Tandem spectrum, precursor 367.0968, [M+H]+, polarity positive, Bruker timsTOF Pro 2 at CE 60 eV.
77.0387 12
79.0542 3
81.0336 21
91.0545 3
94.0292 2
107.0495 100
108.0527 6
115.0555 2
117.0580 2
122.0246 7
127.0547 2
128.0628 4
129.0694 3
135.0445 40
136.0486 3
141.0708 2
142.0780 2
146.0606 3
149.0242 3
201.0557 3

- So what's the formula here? C16H18N2O6S
- Major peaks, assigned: 146.0606 C9H8NO+, 135.0445 C8H7O2+, 122.0246 C6H4NO2+, 107.0495 C7H7O+, 91.0545 C7H7+, 81.0336 C5H5O+, 77.0387 C6H5+
- Signature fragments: 91.0545 = benzyl/tropylium, 77.0387 = phenyl
- Structure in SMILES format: CN(Cc1ccc(C(=O)O)cc1)C(=O)c1ccc(CNS(C)(=O)=O)o1
